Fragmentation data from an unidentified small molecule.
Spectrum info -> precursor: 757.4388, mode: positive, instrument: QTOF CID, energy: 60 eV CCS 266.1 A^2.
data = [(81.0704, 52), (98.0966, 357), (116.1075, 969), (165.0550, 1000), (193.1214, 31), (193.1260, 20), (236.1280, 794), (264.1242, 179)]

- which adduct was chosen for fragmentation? [2M+H]+
- Neutral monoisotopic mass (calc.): 378.2155
- Top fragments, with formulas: 264.1242 C14H18NO4+; 236.1280 C13H18NO3+; 165.0550 C9H9O3+; 116.1075 C6H14NO+; 98.0966 C6H12N+
- Formula: C20H30N2O5
- IHD? 7
- Candidate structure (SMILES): COc1cc(OC)cc(C(=O)NC(C(=O)NC2CCCCC2O)C(C)C)c1
